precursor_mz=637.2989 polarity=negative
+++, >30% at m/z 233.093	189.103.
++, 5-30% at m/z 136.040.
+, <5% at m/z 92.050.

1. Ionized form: [2M-H]-
2. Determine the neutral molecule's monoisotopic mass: 319.1532
3. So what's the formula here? C16H21N3O4
4. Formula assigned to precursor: C32H41N6O8-
5. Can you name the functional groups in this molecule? carboxylic acid; amide; urea; benzene ring; pyrrolidine
6. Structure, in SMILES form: CC(C)NC(=O)N1CCCC1C(=O)Nc1cccc(C(=O)O)c1
7. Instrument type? Bruker timsTOF Pro 2
8. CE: 60 eV
9. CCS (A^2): 249.9
